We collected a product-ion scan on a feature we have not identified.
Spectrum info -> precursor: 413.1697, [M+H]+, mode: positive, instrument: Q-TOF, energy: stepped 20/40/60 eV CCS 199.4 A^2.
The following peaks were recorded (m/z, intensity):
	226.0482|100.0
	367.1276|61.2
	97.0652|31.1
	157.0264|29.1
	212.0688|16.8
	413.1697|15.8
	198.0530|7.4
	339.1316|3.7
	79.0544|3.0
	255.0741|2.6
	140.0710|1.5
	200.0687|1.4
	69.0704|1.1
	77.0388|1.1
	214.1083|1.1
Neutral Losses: C2H6O (ethanol) to 367.1276
Formula: C20H23F3N2O4
Groups: ester; amide; benzene ring; indole; trifluoromethyl
Smiles: c1(C(=O)NCC2(C(=O)OCC)CCCOC2)cc2cc(C(F)(F)F)ccc2n1C
